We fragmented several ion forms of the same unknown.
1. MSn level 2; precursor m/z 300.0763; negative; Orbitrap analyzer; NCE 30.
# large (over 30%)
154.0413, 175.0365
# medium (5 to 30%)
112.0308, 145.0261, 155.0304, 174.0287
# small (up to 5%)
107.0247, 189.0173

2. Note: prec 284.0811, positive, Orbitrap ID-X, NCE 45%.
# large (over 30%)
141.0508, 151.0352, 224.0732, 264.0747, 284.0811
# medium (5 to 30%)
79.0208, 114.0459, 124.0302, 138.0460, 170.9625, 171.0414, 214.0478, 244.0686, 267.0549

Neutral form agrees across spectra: 301.0836 from 300.0763 as [M-H]-, 301.0844 from 284.0811 as [M+H-H2O]+.
Give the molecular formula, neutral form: C13H11F4N3O. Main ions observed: from the [M+H-H2O]+ precursor, 264.0747 C13H9F3N3+, 244.0686 C13H8F2N3+, 151.0352 C9H5F2+, 141.0508 C8H7F2+, 124.0302 C5H3FN3+. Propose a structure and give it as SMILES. OC(CNc1ncc(F)cn1)c1ccc(C(F)(F)F)cc1.
